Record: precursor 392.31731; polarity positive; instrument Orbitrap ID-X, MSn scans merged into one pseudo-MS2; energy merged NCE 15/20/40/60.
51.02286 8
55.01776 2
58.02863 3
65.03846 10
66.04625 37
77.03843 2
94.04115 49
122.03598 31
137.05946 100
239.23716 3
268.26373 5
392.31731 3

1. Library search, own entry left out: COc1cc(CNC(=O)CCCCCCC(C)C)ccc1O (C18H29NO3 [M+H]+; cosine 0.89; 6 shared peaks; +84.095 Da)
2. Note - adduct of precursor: [M+H]+
3. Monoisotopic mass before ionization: 391.3086
4. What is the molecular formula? C24H41NO3
5. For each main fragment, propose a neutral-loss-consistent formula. 137.05946 C8H9O2+, 94.04115 C6H6O+, 66.04625 C5H6+
6. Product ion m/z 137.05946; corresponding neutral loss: C16H33NO
7. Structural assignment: CCCCCCCCCCCCCCCC(=O)NCc1ccc(O)c(OC)c1
8. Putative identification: Palvanil
